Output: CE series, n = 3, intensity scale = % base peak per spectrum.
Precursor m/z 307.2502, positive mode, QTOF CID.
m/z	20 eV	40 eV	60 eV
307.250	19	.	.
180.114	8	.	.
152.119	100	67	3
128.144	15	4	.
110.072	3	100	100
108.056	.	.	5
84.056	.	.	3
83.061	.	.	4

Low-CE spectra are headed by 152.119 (C8H14N3+); high-CE spectra are headed by 110.072 (C5H8N3+).
adduct	[M+H]+
fragments	152.119 C8H14N3+; 128.144 C8H18N+; 110.072 C5H8N3+
formula	C17H30N4O
smiles	N(c1ccn(C(C)C)n1)C(C)C(=O)N(CC)C1CCCCC1
